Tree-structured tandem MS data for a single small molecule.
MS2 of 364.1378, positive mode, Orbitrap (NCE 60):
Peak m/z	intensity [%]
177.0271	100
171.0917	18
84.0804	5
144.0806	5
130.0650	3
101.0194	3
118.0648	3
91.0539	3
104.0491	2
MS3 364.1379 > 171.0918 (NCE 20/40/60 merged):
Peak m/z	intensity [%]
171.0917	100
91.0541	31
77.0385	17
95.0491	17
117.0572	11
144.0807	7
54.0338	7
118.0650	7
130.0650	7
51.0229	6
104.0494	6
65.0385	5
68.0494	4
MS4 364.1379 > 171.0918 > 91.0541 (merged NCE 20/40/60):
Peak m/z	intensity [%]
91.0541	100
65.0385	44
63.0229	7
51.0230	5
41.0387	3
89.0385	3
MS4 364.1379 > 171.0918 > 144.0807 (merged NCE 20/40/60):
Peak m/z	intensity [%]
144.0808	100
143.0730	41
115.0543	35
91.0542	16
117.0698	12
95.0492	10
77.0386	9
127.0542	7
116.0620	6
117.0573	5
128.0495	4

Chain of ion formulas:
C17H17F3N5O+ -(C6H6F3N3O)-> C11H11N2+ -(CHN)-> C10H10N+
Adduct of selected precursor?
[M+H]+
Formula:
C17H16F3N5O
Give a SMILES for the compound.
Cn1cc(C(=O)NCCc2ccn(-c3ccccc3)n2)c(C(F)(F)F)n1
